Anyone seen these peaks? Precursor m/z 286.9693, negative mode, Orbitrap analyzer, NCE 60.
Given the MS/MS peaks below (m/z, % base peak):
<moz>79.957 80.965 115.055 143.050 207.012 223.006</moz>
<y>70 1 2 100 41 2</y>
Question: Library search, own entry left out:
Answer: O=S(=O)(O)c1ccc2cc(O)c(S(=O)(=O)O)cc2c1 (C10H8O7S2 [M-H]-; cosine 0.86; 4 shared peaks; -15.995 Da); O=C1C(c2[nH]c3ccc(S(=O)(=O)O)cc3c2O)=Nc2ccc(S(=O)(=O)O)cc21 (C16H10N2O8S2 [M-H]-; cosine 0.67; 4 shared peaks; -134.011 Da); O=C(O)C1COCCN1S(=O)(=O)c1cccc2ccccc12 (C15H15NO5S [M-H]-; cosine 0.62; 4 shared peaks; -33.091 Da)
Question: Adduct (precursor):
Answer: [M-H]-
Question: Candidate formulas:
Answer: C8H8ClF2O5P (-0.1 ppm), C8H2F2N4O4S (+0.3 ppm), C10H8O6S2 (+1.2 ppm); 27 CHNOPSFCl formulas within 5 ppm
Question: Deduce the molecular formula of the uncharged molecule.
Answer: C10H8O6S2
Question: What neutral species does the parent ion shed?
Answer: O3S (sulfur trioxide) to 207.012
Question: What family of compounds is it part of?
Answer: Naphthalene sulfonic acids and derivatives
Question: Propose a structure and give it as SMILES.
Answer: c1cc(S(=O)(=O)O)c2cccc(S(=O)(=O)O)c2c1
Question: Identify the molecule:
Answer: 1,5-NAPHTHALENEDISULFONIC ACID
